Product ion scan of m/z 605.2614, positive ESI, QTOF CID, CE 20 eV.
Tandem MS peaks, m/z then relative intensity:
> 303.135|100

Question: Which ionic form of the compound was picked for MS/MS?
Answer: [2M+H]+
Question: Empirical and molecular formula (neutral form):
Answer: C16H18N2O4
Question: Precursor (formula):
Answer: C32H37N4O8+
